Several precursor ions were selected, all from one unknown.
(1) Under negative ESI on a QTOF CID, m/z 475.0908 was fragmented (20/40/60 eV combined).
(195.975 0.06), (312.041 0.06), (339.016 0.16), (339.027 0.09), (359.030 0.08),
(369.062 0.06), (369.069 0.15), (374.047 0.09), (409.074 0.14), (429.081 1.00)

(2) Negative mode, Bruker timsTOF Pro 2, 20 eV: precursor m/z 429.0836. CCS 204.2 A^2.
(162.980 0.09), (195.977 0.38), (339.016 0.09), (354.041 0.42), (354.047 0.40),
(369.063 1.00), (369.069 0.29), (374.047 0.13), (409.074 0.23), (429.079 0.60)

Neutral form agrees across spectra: 430.0926 from 475.0908 as [M+HCOO]-; 430.0909 from 429.0836 as [M-H]-.
{"formula": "C19H18ClF3N2O4", "fragments": "from the [M-H]- precursor, 409.074 C19H16ClF2N2O4-; 374.047 C18H12ClFN2O4-; 369.063 C17H13ClF3N2O2-; 339.016 C15H7ClF3N2O2-", "smiles": "COc1cc2c(cc1OC)CN(C(=O)Cn1cc(C(F)(F)F)cc(Cl)c1=O)CC2"}
